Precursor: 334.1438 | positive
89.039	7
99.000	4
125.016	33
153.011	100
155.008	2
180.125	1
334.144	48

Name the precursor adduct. [M+H]+
Exact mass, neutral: 333.1356
Write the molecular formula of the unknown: C16H20ClN5O
Main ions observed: 153.011 C8H6ClO+, 125.016 C7H6Cl+, 89.039 C7H5+
Which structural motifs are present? amide; benzene ring; piperidine; aryl chloride
Proposed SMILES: Cc1ccc(C(=O)N2CCC(c3nc(=N)n(C)[nH]3)CC2)c(Cl)c1
Instrument: Bruker timsTOF Pro 2
Energy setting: 20/40/60 eV combined
Collision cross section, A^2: 174.8
